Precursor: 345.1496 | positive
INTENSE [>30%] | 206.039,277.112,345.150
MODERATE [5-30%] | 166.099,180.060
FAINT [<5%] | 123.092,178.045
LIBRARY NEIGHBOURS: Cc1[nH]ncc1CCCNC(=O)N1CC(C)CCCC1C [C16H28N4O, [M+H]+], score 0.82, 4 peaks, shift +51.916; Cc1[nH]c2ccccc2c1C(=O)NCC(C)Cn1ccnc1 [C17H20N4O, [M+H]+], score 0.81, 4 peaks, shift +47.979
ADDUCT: [M+H]+
FORMULA: C16H20N6OS
FRAGMENTS: 277.112 C13H17N4OS+, 206.039 C9H8N3OS+, 180.060 C8H10N3S+, 166.099 C8H12N3O+, 123.092 C7H11N2+
SMILES: Cc1nc(-c2cnn(C)c2)sc1C(=O)NCC(C)Cn1cccn1
INSTRUMENT: Bruker timsTOF Pro 2
COLLISION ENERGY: 20 eV
CCS: 186.7
